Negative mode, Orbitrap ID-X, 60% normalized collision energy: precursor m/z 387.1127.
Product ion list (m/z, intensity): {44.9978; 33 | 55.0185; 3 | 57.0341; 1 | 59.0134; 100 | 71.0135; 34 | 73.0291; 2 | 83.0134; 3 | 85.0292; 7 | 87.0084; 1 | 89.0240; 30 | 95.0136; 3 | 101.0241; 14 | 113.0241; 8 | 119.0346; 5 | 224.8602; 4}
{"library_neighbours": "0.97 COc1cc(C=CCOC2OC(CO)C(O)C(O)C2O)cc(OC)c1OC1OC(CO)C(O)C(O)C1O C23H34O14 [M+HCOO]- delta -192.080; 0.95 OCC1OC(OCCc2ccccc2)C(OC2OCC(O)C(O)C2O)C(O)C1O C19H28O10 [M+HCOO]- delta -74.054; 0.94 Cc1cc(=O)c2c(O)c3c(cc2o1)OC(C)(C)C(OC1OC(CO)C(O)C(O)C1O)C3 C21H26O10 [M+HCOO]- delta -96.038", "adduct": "[M+HCOO]-", "neutral_mass": "342.1162", "formula": "C12H22O11", "np_class": "Carbohydrates / Saccharides", "smiles": "OCC1OC(OC2OC(CO)C(O)C(O)C2O)C(O)C(O)C1O", "name": "trehalose"}
